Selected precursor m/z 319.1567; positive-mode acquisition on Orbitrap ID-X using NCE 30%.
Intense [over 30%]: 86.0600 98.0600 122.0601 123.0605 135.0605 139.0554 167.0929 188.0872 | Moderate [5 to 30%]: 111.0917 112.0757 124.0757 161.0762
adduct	[M+H]+
candidate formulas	C16H19FN4O2 (+0.7 ppm), C17H23N2O2P (-0.9 ppm), C15H26O5S (-2.1 ppm); 18 CHNOPSFCl formulas within 5 ppm
formula	C16H19FN4O2
smiles	Cc1cc(F)ccc1C(O)Cn1cc(CN2CCCC2=O)nn1
